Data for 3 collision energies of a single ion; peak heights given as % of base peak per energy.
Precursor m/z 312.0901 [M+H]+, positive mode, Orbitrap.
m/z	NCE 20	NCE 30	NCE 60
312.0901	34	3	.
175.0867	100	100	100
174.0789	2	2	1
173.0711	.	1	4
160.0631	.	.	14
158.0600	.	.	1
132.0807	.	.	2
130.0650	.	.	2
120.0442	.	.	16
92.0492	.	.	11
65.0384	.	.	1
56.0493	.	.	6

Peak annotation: 175.0867 C10H11N2O+. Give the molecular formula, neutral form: C17H14ClN3O. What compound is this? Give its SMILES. CCc1nc2ccccc2c(=O)n1N=Cc1ccc(Cl)cc1.
